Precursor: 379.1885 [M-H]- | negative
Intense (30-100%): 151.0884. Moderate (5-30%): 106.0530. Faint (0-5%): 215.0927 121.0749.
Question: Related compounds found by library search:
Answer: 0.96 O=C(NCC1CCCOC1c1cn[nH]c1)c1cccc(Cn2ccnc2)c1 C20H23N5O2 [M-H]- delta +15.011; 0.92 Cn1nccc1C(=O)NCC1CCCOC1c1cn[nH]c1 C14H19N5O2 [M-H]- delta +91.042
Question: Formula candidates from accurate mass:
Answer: C16H29FN2O7 (-0.3 ppm), C20H24N6O2 (-0.8 ppm), C15H29F5N2OS (+9.7 ppm); 63 CHNOPSFCl formulas within 10 ppm
Question: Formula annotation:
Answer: C20H24N6O2
Question: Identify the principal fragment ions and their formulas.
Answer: 151.0884 C8H11N2O-, 106.0530 C6H6N2-
Question: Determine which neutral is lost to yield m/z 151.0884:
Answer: C12H12N4O
Question: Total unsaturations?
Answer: 12
Question: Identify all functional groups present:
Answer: amide, pyridine, pyrazole
Question: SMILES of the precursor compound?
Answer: CCc1c(C(=O)NCC2CCCOC2c2cn[nH]c2)cnn1-c1ccccn1
Question: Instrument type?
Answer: Bruker timsTOF Pro 2
Question: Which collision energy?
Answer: 40 eV
Question: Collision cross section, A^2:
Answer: 198.3
